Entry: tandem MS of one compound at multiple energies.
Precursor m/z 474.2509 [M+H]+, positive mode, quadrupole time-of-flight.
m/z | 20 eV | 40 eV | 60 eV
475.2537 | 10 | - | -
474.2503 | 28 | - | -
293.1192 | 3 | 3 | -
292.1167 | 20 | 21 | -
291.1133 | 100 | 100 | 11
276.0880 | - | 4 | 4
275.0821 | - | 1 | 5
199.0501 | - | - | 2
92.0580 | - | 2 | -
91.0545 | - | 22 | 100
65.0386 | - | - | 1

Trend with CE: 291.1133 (C18H15N2O2+) dominant early, 91.0545 (C7H7+) dominant late.
- Fragment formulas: 291.1133 C18H15N2O2+, 91.0545 C7H7+
- Formula: C27H31N5O3
- Structure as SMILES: COc1ccccc1-c1nn(Cc2ccccc2)cc1C(=O)N1CCN(CC(=O)NC2CC2)CC1
